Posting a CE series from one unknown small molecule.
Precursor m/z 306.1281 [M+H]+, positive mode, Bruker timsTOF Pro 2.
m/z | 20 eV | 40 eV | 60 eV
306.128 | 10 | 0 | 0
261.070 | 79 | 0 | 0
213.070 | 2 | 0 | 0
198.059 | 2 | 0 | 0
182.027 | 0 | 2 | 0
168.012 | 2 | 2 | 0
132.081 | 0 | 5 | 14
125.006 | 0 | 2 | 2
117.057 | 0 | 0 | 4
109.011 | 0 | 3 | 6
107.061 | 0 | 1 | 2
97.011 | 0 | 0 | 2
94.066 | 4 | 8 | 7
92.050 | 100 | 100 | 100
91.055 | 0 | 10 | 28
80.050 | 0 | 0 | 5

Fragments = 261.070 C13H13N2O2S+, 92.050 C6H6N+, 91.055 C7H7+
Formula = C15H19N3O2S
Smiles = CN(C)S(=O)(=O)c1ccccc1CNCc1cccnc1
